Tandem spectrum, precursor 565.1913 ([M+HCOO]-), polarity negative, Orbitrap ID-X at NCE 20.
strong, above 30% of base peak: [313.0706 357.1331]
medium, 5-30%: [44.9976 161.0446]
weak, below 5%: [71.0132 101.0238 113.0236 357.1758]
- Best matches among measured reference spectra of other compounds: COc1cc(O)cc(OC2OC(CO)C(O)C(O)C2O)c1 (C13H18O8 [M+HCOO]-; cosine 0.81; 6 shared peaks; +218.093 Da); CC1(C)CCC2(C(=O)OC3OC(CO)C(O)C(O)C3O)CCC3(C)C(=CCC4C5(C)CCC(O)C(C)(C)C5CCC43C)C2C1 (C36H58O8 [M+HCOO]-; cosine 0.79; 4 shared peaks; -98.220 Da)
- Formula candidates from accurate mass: C29H30FN2O4P (+0.7 ppm), C26H32O11 (-2.6 ppm), C15H34ClF4N6O5P (-4.2 ppm), C21H35F3O9S (-4.4 ppm), C30H30ClF5 (-4.8 ppm); 213 CHNOPSFCl formulas within 5 ppm
- Molecular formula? C26H32O11
- Assign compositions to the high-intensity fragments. 357.1331 C20H21O6-, 161.0446 C6H9O5-, 44.9976 CHO2-
- Annotated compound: Epipinoresinol-4'-O-|A-D-glucoside
- Structure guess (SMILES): COc1cc(C2OCC3C(c4ccc(OC5OC(CO)C(O)C(O)C5O)c(OC)c4)OCC23)ccc1O
- Found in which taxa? Cistanche tubulosa, Cistanche phelypaea, Balanophora japonica and others
